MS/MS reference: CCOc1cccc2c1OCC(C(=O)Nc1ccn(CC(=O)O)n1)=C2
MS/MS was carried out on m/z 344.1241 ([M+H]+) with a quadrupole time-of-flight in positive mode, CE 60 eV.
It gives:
#mass;Intensity
147.0453;1000
129.0344;687
91.0556;433
122.0357;361
101.0395;280
103.0552;254
175.0392;174
118.0425;164
157.0295;156
119.0497;155
152.0484;121
77.0396;95
Ion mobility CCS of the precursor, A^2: 189.6
